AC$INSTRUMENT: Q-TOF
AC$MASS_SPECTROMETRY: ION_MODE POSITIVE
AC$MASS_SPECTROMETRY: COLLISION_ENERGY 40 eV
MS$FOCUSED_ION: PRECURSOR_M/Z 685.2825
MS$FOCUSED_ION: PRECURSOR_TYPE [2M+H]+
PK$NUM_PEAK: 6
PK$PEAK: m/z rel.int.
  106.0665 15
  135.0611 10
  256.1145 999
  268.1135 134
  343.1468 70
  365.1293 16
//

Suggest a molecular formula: C19H19FN2O3
Can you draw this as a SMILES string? COC(=O)NCc1ccc(NC(=O)C2CC2c2cccc(F)c2)cc1
